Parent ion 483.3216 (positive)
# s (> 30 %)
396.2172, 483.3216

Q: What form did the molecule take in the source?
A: [M]+
Q: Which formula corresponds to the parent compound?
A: C29H43N2O4+
Q: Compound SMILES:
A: C(=O)(Nc1ccc(C(=O)OCC[N+](C)(CC)CC)cc1)c1ccccc1OCCCCCCCC
Q: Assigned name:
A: Otilonium
Q: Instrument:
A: Orbitrap ID-X
Q: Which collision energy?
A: 20% (normalized)
